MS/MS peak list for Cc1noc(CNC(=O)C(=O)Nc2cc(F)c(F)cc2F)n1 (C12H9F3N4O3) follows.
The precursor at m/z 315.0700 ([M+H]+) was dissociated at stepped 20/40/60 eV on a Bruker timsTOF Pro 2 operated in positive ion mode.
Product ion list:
m/z	rel. int.
140.0457	100
315.0704	66
146.0215	59
148.0373	48
83.0246	47
119.0108	40
114.0668	26
174.0163	16
97.0401	15
85.0402	8
128.0311	8
124.0507	6
101.0199	5
231.0391	4
158.0216	3
